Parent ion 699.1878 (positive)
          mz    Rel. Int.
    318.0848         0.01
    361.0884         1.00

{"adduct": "[2M+Na]+", "neutral_mass": "338.0991", "formula": "C15H13F3N4O2", "instrument": "Bruker timsTOF Pro 2", "collision_energy": "60 eV", "ccs": "241.4"}
